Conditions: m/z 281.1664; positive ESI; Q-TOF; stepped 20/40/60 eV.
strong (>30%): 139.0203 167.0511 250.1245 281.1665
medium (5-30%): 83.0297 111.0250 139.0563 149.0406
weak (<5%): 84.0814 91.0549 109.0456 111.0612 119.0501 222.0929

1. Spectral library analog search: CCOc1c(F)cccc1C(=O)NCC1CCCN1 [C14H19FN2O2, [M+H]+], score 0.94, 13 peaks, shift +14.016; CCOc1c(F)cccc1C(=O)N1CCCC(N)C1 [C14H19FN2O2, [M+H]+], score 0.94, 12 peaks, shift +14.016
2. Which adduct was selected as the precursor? [M+H]+
3. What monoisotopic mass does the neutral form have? 280.1587
4. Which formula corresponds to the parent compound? C15H21FN2O2
5. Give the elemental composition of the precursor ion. C15H22FN2O2+
6. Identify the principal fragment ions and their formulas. 250.1245 C14H17FNO2+, 167.0511 C9H8FO2+, 139.0203 C7H4FO2+
7. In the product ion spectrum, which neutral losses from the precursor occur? CH5N (methylamine) to 250.1245
8. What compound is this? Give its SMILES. CCOc1c(F)cccc1C(=O)N1CCCC(NC)C1
